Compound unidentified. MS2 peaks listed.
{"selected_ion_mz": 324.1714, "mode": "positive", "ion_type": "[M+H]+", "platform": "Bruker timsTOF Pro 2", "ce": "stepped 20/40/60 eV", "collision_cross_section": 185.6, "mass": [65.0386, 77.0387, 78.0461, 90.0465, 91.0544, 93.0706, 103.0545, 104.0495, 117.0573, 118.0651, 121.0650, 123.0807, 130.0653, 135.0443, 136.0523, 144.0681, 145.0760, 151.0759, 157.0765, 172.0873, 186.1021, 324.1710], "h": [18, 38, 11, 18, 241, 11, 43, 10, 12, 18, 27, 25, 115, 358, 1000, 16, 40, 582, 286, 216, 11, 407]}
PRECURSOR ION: C19H22N3O2+
FRAGMENTS: 157.0765 C10H9N2+; 151.0759 C9H11O2+; 135.0443 C8H7O2+
DIAGNOSTIC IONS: 91.0544 = benzyl/tropylium, 77.0387 = phenyl
FORMULA: C19H21N3O2
SMILES: COc1cccc(CNCc2ccc(-n3ccnc3)cc2)c1OC
NAME: [(2,3-dimethoxyphenyl)methyl]({[4-(1H-imidazol-1-yl)phenyl]methyl})amine
